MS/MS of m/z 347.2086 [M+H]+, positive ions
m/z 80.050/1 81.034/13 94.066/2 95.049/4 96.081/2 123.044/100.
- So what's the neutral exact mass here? 346.2005
- Give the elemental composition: C18H26N4O3
- Key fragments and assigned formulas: 123.044 C7H7O2+, 95.049 C6H7O+, 81.034 C5H5O+
- Which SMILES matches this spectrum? Cc1cc(C(=O)NC2CCN(Cc3noc(C(C)C)n3)CC2)c(C)o1
- Instrument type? Bruker timsTOF Pro 2
- CE: 60 eV
- CCS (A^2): 190.1
